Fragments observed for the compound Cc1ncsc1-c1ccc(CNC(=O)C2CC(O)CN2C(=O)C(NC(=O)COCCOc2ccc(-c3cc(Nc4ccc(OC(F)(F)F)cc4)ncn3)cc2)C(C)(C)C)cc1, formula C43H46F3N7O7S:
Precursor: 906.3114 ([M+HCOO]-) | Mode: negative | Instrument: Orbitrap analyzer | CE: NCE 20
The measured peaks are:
mz:346.0790 ab:100
mz:860.3036 ab:65
mz:543.1843 ab:12
mz:152.0710 ab:12
mz:390.1056 ab:4
